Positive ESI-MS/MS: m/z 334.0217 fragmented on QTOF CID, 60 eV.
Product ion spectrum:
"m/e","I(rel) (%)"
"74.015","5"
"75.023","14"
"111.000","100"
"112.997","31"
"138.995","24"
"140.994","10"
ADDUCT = [M+H]+
FORMULA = C15H9ClFN3OS
SMILES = O=C(Nc1nc(-c2ccc(F)cc2)ns1)c1cccc(Cl)c1
